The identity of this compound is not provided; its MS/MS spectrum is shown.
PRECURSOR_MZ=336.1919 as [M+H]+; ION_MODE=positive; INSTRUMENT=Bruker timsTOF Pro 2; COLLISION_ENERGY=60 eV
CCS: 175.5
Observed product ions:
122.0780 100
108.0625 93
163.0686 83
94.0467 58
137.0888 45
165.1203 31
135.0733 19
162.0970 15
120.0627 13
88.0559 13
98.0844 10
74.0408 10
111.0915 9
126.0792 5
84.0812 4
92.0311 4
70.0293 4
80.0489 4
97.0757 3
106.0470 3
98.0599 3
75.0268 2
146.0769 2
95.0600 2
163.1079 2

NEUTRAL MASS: 335.1843
PRECURSOR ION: C15H28F2N3OS+
FRAGMENTS: 165.1203 C7H15F2N2+; 163.0686 C6H9F2N2O+; 137.0888 C5H11F2N2+; 135.0733 C5H9F2N2+; 122.0780 C5H10F2N+; 120.0627 C5H8F2N+; 108.0625 C4H8F2N+; 94.0467 C3H6F2N+
FORMULA: C15H27F2N3OS
RDBE: 3
GROUPS: tertiary amine, urea, thioether
SMILES: CCSC1CCC(NC(=O)N2CCCN(CC(F)F)CC2)C1
NAME: 4-(2,2-difluoroethyl)-N-[3-(ethylsulfanyl)cyclopentyl]-1,4-diazepane-1-carboxamide
